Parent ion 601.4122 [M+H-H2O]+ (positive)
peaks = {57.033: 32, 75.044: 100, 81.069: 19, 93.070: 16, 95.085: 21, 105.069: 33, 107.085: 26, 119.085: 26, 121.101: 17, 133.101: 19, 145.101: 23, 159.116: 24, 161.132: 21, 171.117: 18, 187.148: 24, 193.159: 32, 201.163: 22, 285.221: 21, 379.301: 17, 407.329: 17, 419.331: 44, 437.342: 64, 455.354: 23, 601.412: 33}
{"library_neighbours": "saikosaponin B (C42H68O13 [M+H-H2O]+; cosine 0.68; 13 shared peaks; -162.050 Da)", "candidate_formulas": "C32H54F4N4O3 (+3.7 ppm), C36H58O8 (+3.8 ppm), C24H59ClN10O4S (+4.0 ppm), C30H51FN10O3 (+4.1 ppm); 99 CHNOPSFCl formulas within 5 ppm", "formula": "C36H58O8", "fragments": "437.342 C30H45O2+; 419.331 C30H43O+; 105.069 C8H9+; 75.044 C3H7O2+; 57.033 C3H5O+", "class": "Lipids and lipid-like molecules > Prenol lipids", "groups": "alcohol, glycoside", "smiles": "CC1OC(OC2CCC3(C)C(CCC4(C)C3C=CC35OCC6(CCC(C)(C)CC63)C(O)CC45C)C2(C)CO)C(O)C(O)C1O", "main_genus": "Bupleurum", "instrument": "Orbitrap ID-X", "collision_energy": "merged NCE 20/30/60"}
